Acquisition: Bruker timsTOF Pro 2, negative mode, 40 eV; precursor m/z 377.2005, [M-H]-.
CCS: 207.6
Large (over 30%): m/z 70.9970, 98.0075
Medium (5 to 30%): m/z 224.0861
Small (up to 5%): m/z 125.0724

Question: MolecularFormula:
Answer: C19H30N4O2S
Question: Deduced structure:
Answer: C(=O)(NC1CCCCCCC1)N1CCC(NC(=O)c2scnc2C)CC1
Question: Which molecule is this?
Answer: N-cyclooctyl-4-(4-methyl-1,3-thiazole-5-amido)piperidine-1-carboxamide
